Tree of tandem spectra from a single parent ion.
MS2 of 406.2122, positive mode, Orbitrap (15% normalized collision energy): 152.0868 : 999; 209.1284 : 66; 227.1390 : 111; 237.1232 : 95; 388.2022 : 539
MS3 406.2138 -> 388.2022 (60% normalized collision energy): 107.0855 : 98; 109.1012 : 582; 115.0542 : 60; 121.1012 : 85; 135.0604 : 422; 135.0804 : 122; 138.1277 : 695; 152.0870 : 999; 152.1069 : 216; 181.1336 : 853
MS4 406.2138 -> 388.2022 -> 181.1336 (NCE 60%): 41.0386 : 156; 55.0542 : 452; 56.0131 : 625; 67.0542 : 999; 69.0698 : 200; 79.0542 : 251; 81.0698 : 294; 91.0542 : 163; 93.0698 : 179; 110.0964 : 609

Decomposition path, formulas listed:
C21H29FN3O4+ -(H2O)-> C21H27FN3O3+ -(C11H10FNO2)-> C10H17N2O+
{"adduct": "[M+H]+", "formula": "C21H28FN3O4", "smiles": "CC1CC(C)CC2(C1)NC(=O)N(CC(=O)NC(C)C(O)c1ccc(F)cc1)C2=O"}
